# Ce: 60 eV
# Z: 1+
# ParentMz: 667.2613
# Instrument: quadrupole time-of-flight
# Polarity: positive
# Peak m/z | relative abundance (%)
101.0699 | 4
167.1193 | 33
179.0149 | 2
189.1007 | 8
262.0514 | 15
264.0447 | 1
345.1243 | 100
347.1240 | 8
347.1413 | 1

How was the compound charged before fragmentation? [2M+Na]+. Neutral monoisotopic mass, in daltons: 322.1351. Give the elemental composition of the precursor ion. C32H44N4NaO6S2+. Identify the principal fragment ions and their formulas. 345.1243 C16H22N2NaO3S+; 262.0514 C11H13NNaO3S+; 189.1007 C9H14N2NaO+; 167.1193 C9H15N2O+; 101.0699 C4H9N2O+. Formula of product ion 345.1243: C16H22N2NaO3S+. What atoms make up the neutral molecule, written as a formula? C16H22N2O3S. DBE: 7. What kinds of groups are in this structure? urea; benzene ring. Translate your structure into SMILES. Cc1ccc(S(=O)(=O)CC(C)NC(=O)NC2CC=CC2)cc1. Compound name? 3-(cyclopent-3-en-1-yl)-1-[1-(4-methylbenzenesulfonyl)propan-2-yl]urea.
